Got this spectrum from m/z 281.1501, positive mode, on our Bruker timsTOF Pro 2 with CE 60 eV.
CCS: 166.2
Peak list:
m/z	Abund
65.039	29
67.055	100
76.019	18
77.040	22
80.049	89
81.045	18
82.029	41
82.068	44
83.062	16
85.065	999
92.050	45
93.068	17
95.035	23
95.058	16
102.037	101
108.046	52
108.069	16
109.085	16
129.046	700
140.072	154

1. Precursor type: [M+H]+
2. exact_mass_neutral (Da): 280.1423
3. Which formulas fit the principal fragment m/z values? 140.072 C7H10NO2+; 129.046 C8H5N2+; 85.065 C5H9O+
4. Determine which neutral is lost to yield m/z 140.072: C7H11NO2
5. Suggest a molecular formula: C14H20N2O4
6. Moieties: amide, methoxy
7. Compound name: rac-5-(methoxymethyl)-3-{1-[(2R,3S)-3-methyloxolane-2-carbonyl]azetidin-3-yl}-1,2-oxazole
8. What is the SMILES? COCc1cc(C2CN(C(=O)C3OCCC3C)C2)no1
